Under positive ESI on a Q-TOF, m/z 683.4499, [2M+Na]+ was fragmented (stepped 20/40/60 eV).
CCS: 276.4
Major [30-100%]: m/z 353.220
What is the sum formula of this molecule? C20H30N2O2. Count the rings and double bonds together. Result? 7.
